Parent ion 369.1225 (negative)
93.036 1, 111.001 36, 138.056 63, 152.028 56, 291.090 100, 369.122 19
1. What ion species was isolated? [M+HCOO]-
2. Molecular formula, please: C16H21ClN2O3
3. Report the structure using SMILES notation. C(COC)(NC(=O)NC1C=CC(CO)C1)c1ccc(Cl)cc1
4. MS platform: Bruker timsTOF Pro 2
5. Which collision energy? 20/40/60 eV combined
6. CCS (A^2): 189.6
